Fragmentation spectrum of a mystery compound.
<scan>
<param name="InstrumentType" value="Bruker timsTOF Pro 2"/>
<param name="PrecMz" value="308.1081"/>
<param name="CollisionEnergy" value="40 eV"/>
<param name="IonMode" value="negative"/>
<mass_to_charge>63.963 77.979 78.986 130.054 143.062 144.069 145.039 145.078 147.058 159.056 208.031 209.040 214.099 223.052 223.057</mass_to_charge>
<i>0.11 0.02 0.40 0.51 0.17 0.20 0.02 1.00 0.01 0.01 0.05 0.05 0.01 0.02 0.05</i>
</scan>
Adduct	[M-H]-
Neutral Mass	309.1147
Precursor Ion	C14H18N3O3S-
Fragments	223.057 C10H11N2O2S-, 208.031 C9H8N2O2S-, 145.078 C9H9N2-, 144.069 C9H8N2-, 143.062 C9H7N2-, 130.054 C8H6N2-, 78.986 CH3O2S-, 63.963 O2S-
Formula	C14H19N3O3S
Rdbe	7
Groups	amide, sulfone, benzene ring, imidazole
Smiles	CC(C)NC(=O)Cn1c(CS(C)(=O)=O)nc2ccccc21
